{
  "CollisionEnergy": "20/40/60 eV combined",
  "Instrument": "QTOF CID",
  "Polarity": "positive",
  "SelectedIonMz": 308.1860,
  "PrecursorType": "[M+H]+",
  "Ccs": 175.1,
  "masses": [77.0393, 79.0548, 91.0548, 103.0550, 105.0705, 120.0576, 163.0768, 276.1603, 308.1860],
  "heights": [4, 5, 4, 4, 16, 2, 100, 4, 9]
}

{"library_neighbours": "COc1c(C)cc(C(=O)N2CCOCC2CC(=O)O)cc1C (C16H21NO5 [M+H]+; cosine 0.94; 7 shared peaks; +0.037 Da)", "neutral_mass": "307.1784", "formula": "C17H25NO4", "fragments": "276.1603 C16H22NO3+, 163.0768 C10H11O2+, 105.0705 C8H9+, 103.0550 C8H7+, 91.0548 C7H7+, 79.0548 C6H7+, 77.0393 C6H5+", "diagnostic_ions": "77.0393 = phenyl", "smiles": "COCC1CC(OC)CN1C(=O)c1cc(C)c(OC)c(C)c1", "name": "(2S,4S)-4-methoxy-1-(4-methoxy-3,5-dimethylbenzoyl)-2-(methoxymethyl)pyrrolidine"}
